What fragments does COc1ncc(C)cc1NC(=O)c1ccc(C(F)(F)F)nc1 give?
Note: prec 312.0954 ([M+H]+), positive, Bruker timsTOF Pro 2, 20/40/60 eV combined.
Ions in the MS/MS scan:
**INTENSE [over 30%]** 146.022, 174.017, 312.096
**MODERATE [5 to 30%]** 96.025, 126.015, 297.072
**FAINT [up to 5%]** 280.069, 296.065
CCS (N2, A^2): 175.3
